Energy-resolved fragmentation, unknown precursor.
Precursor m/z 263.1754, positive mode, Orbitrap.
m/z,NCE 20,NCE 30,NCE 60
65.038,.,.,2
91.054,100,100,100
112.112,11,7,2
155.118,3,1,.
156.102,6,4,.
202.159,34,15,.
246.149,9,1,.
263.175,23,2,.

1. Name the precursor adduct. [M+H]+
2. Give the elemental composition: C15H22N2O2
3. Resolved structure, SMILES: CC1(C)CC(N)CN(C(=O)OCc2ccccc2)C1
